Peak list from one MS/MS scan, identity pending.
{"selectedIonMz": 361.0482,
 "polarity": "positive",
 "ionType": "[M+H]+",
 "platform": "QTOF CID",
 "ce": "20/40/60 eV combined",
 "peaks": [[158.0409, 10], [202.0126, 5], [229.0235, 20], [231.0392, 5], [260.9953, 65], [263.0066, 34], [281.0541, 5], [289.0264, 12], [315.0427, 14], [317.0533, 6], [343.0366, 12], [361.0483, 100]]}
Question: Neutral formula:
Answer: C17H13FN2O2S2
Question: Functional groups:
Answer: lactone; thioether; benzene ring; thiophene; pyrimidine; aryl fluoride
Question: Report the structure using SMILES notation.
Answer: CC1CC(Sc2ncnc3scc(-c4ccc(F)cc4)c23)C(=O)O1
